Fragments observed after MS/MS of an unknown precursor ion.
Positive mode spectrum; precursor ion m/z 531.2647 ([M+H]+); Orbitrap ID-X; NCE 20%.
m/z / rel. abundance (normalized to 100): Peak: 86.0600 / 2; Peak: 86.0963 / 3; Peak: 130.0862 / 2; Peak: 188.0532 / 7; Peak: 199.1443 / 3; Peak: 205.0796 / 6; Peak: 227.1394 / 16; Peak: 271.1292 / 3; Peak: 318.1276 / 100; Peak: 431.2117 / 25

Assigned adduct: [M+H]+. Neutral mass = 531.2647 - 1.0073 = 530.2574 Da.
Elemental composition C27H38N4O5S (+2.1 ppm, RDBE 11), picked from 147 formulas within 5 ppm.
Observed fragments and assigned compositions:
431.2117 C22H31N4O3S+, loss of a Boc group, as isobutene + CO2 (C5H8O2)
227.1394 C11H19N2O3+, loss of C16H20N2O2S
205.0796 C11H13N2S+, loss of C16H26N2O5
188.0532 C11H10NS+, loss of C16H29N3O5
86.0963 C5H12N+, loss of C22H27N3O5S
Compound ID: (S,R,S)-AHPC-Boc; molecular formula C27H38N4O5S; SMILES Cc1ncsc1-c1ccc(CNC(=O)C2CC(O)CN2C(=O)C(NC(=O)OC(C)(C)C)C(C)(C)C)cc1
